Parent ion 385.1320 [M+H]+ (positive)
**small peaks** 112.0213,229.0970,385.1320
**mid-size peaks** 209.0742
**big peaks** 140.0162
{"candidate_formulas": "C12H23ClFN6O3P (+1.4 ppm), C19H20N4O3S (-2.3 ppm), C20H26Cl2O3 (-3.1 ppm); 67 CHNOPSFCl formulas within 5 ppm", "formula": "C19H20N4O3S", "groups": "amide, methoxy, benzene ring, pyrrolidine, thiazole", "name": "5-[1-(2,4-DIMETHYL-1,3-THIAZOLE-5-CARBONYL)PYRROLIDIN-2-YL]-3-(4-METHOXYPHENYL)-1,2,4-OXADIAZOLE", "smiles": "COc1ccc(-c2noc(C3CCCN3C(=O)c3sc(C)nc3C)n2)cc1", "instrument": "Orbitrap ID-X", "collision_energy": "30% (normalized)"}
